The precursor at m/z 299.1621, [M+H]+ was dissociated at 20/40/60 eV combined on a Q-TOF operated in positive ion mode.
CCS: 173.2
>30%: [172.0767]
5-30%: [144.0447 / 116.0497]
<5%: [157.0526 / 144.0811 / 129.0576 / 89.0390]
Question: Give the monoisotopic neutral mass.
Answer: 298.1542
Question: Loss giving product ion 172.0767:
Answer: C4H9N5
Question: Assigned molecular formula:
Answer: C15H18N6O
Question: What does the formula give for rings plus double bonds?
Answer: 10
Question: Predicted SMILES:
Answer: CCn1cc(C(=O)Nc2nc(N(C)C)n[nH]2)c2ccccc21
Question: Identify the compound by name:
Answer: N-[3-(dimethylamino)-1H-1,2,4-triazol-5-yl]-1-ethyl-1H-indole-3-carboxamide
